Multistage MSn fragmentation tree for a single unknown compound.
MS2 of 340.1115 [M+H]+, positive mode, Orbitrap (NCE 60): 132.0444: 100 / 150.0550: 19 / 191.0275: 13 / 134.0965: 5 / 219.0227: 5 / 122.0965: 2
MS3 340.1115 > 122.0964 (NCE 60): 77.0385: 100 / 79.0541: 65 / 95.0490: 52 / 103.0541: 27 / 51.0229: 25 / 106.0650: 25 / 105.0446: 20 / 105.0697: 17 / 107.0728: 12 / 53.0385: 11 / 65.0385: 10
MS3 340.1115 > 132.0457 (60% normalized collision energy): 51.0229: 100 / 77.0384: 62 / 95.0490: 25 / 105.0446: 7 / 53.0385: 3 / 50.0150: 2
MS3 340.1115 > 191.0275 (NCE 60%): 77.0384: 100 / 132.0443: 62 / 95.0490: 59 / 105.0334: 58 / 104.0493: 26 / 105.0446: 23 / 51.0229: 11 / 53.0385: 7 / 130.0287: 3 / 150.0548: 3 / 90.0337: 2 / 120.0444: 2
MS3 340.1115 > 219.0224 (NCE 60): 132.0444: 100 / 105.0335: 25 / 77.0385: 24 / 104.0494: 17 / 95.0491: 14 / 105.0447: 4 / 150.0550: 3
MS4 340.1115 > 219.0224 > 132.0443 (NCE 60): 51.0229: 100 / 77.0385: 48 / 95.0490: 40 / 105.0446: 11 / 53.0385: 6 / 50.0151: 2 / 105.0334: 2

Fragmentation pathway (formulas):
C18H18N3O2S+ -(C10H6N2O2S)-> C8H12N+
C18H18N3O2S+ -(C9H11NO)-> C9H7N2OS+
C18H18N3O2S+ -(C8H11N)-> C10H7N2O2S+ -(C2HNOS)-> C8H6NO+
1. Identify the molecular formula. C18H17N3O2S
2. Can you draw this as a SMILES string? Cc1cccc(C)c1NC(=O)CSc1nc(=O)c2ccccc2[nH]1
